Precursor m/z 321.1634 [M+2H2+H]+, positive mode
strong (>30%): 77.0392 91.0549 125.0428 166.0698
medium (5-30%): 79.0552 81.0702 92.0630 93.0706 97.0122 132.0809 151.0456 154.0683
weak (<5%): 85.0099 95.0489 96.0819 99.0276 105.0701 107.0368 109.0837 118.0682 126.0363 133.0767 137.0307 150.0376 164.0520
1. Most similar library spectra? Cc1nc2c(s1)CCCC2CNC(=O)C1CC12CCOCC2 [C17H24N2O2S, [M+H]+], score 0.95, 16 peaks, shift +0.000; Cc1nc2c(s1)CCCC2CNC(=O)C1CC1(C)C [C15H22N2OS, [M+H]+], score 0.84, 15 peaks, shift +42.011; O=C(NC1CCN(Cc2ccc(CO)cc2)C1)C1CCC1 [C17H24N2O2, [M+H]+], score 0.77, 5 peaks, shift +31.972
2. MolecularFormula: C17H20N2O2S
3. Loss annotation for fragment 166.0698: C8H13NO2
4. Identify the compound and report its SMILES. O=C(O)C1CCCCC1NCc1csc(-c2ccccc2)n1
5. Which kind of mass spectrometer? Bruker timsTOF Pro 2
6. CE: 60 eV
7. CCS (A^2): 178.6
